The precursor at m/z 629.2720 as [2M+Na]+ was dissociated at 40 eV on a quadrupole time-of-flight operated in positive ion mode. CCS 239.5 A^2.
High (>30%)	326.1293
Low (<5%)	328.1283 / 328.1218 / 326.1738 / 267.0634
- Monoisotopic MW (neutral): 303.1405
- Chemical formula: C16H21N3OS
- Formula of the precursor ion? C32H42N6NaO2S2+
- Interpreted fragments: 326.1293 C16H21N3NaOS+
